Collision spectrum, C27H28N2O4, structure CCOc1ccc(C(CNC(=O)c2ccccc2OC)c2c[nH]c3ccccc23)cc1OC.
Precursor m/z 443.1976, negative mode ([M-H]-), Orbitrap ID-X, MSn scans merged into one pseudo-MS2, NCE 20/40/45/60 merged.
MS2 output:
m/z:250.0859; height:100; id:C16H12NO2- | m/z:235.0627; height:94 | m/z:207.0680; height:56 | m/z:206.0602; height:35 | m/z:236.0704; height:34 | m/z:443.1951; height:29; id:C27H27N2O4- | m/z:234.0549; height:14 | m/z:178.0655; height:14 | m/z:41.9980; height:12; id:CNO- | m/z:208.0758; height:10 | m/z:119.0135; height:6; id:C7H3O2- | m/z:179.0733; height:6
